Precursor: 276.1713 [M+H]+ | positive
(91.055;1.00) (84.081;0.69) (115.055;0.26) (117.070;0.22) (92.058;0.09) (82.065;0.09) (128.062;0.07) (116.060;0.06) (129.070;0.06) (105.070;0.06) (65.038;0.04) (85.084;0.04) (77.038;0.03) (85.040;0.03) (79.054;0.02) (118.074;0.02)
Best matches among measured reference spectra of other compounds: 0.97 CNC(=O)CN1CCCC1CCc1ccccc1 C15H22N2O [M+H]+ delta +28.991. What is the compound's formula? C15H21N3O2. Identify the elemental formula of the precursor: C15H22N3O2+. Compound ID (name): {2-[2-(2-phenylethyl)pyrrolidin-1-yl]acetyl}urea. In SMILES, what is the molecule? NC(=O)NC(=O)CN1CCCC1CCc1ccccc1. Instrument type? Bruker timsTOF Pro 2. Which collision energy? 60 eV. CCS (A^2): 162.6.
